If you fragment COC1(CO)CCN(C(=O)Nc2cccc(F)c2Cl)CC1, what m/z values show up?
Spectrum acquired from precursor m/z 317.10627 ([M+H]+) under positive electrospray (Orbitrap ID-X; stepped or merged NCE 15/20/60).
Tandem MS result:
96.08051 100.0%
285.07988 69.7%
140.07042 47.6%
267.06924 42.0%
114.09110 26.8%
79.05386 21.8%
81.05692 20.0%
94.06472 14.5%
69.06951 13.5%
67.05386 11.6%
158.08095 9.4%
97.06447 8.9%
